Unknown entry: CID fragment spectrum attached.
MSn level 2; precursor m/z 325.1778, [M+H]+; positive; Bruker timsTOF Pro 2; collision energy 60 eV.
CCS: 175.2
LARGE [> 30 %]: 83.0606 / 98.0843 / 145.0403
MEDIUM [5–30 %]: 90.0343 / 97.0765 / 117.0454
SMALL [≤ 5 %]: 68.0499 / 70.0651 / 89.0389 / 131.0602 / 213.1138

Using [M+H]+, the arithmetic 325.1778 - 1.0073 gives 324.1705 Da for M.
35 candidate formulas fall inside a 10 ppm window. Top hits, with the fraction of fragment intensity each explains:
C14H21FN6O2 -1.5 ppm, 99%
C17H20N6O +2.0 ppm, 100%
C15H25N4O2P -3.1 ppm, 99%
Formula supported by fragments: C17H20N6O, +2.0 ppm, RDBE 11.
Candidate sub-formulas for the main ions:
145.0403 C8H5N2O+, loss of C9H16N4
131.0602 C8H7N2+, loss of C9H14N4O
117.0454 C7H5N2+, loss of C10H16N4O
98.0843 C5H10N2+, loss of C12H11N4O
97.0765 C5H9N2+, loss of C12H12N4O
90.0343 C6H4N+, loss of C11H17N5O
83.0606 C4H7N2+, loss of C13H14N4O
70.0651 C4H8N+, loss of C13H13N5O
Pieces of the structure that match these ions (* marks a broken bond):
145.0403 *C(=O)c1n[nH]c2ccccc12
117.0454 *c1n[nH]c2ccccc12
98.0843 *C1CN(*)CCN1C
97.0765 *C1CN(*)CCN1C
With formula C17H20N6O, the structure that explains the spectrum is CN1CCN(C(=O)c2n[nH]c3ccccc23)CC1c1nccn1C.
